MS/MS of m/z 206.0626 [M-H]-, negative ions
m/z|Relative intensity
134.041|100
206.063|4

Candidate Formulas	C11H10FNO2 (+1.5 ppm), C8H11F2NO3 (-4.0 ppm)
Formula	C11H10FNO2
Fragments	134.041 C8H5FN-
Groups	carboxylic acid; benzene ring; indole; aryl fluoride
Name	3-(6-fluoro-1H-indol-1-yl)propanoic acid
Smiles	c1(F)ccc2ccn(CCC(=O)O)c2c1
Instrument	Orbitrap ID-X
Collision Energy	20% (normalized)
